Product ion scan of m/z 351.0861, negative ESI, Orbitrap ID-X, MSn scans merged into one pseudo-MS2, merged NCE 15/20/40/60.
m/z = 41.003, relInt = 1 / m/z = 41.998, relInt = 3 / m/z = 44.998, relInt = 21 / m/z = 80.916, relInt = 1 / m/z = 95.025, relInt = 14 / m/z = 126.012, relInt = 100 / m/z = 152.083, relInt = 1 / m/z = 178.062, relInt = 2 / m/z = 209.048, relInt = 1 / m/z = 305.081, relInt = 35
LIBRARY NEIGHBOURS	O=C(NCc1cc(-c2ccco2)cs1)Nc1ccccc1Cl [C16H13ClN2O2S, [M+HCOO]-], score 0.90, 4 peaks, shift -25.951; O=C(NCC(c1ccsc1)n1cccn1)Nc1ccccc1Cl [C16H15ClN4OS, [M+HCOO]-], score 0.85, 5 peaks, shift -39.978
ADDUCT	[M+HCOO]-
FORMULA	C14H15ClN4O2
FRAGMENTS	305.081 C14H14ClN4O2-, 126.012 C6H5ClN-, 95.025 C4H3N2O-, 41.998 CNO-
NEUTRAL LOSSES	CH2O2 (formic acid from the adduct) to 305.081
DIAGNOSTIC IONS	41.998 = cyanate
GROUPS	urea, benzene ring, aryl chloride
SMILES	O=C(NCCCn1ncccc1=O)Nc1ccc(Cl)cc1
